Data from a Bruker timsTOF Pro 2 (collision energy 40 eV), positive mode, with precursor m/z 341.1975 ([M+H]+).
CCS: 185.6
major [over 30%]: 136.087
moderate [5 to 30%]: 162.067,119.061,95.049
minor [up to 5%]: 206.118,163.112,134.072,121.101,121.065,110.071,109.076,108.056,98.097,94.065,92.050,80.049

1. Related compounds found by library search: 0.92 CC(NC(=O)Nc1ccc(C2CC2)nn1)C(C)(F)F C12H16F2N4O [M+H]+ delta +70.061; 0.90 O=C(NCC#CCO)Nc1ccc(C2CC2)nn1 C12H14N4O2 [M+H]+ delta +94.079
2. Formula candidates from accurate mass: C19H24N4O2 (+0.9 ppm), C14H24F4N4O (+4.7 ppm), C13H26F2N4O4 (-5.8 ppm); 38 CHNOPSFCl formulas within 10 ppm
3. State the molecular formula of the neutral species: C19H24N4O2
4. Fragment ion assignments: 162.067 C8H8N3O+, 136.087 C7H10N3+, 119.061 C7H7N2+, 109.076 C6H9N2+, 98.097 C6H12N+, 95.049 C6H7O+, 92.050 C6H6N+
5. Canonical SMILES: Cc1ccc(C2CCCCCN2C(=O)Nc2ccc(C3CC3)nn2)o1
